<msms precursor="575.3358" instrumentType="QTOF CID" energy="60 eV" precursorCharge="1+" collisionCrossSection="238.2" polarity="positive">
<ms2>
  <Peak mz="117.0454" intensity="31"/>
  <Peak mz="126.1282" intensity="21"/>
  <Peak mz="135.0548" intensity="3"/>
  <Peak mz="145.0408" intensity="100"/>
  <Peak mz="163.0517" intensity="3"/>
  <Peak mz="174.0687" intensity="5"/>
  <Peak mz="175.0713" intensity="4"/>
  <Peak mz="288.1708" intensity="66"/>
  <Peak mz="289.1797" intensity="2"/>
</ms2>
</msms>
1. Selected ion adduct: [2M+H]+
2. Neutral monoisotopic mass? 287.1634
3. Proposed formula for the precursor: C32H43N6O4+
4. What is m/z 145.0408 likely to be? C8H5N2O+
5. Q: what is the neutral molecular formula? C16H21N3O2
6. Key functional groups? amide; alcohol; pyridine; piperidine
7. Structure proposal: c1cc2cc[nH]c2nc1C(=O)N1CCC(CC)(CO)CC1
